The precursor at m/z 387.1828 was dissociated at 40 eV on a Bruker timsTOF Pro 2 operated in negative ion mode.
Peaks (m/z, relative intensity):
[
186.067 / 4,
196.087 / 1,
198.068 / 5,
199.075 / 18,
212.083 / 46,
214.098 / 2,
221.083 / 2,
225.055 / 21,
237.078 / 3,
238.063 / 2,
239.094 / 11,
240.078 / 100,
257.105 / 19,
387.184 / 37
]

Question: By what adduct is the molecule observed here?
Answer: [M-H]-
Question: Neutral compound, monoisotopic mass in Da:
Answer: 388.1899
Question: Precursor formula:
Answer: C23H23N4O2-
Question: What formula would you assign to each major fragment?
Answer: 257.105 C13H13N4O2-, 240.078 C13H10N3O2-, 239.094 C13H11N4O-, 237.078 C13H9N4O-, 225.055 C12H7N3O2-, 212.083 C12H10N3O-, 198.068 C11H8N3O-, 186.067 C10H8N3O-
Question: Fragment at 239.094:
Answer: C13H11N4O-
Question: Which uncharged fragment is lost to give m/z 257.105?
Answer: C10H10
Question: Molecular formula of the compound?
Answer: C23H24N4O2
Question: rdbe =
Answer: 14
Question: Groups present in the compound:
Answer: amide, benzene ring, pyridine, pyrimidine
Question: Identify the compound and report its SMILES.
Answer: Cc1nc(-c2cccnc2)[nH]c(=O)c1CCC(=O)NC1(C)Cc2ccccc2C1
